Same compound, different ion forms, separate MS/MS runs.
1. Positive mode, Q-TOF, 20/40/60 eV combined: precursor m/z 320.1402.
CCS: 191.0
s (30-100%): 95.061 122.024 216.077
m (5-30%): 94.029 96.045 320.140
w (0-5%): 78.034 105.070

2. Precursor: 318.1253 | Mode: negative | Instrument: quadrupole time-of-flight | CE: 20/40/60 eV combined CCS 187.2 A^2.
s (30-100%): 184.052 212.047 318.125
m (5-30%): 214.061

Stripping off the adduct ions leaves 319.1329 from 320.1402 as [M+H]+, 319.1326 from 318.1253 as [M-H]-.
FORMULA	C19H17N3O2
FRAGMENTS	from the [M-H]- precursor, 214.061 C11H8N3O2-; 212.047 C11H6N3O2-; 184.052 C10H6N3O-
SMILES	CC(Oc1ccc(C(=O)Nc2ccncc2)cn1)c1ccccc1
NAME	6-(1-phenylethoxy)-N-(pyridin-4-yl)pyridine-3-carboxamide
